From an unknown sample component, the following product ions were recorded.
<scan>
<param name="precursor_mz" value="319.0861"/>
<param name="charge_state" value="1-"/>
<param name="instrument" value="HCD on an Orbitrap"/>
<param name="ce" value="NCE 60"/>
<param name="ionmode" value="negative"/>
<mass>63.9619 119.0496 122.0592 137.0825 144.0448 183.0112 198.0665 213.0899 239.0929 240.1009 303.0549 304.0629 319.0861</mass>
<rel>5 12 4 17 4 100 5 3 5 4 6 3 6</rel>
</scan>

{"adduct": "[M-H]-", "neutral_mass": "320.0943", "precursor_ion": "C14H15N4O3S-", "fragments": "303.0549 C13H11N4O3S-; 183.0112 C8H7O3S-; 137.0825 C6H9N4-; 119.0496 C8H7O-; 63.9619 O2S-", "formula": "C14H16N4O3S", "rdbe": "9", "groups": "sulfonamide, benzene ring, pyrimidine", "smiles": "CN(C)c1ncc(NS(=O)(=O)c2ccc3c(c2)CCO3)cn1", "name": "N-[2-(dimethylamino)pyrimidin-5-yl]-2,3-dihydro-1-benzofuran-5-sulfonamide"}
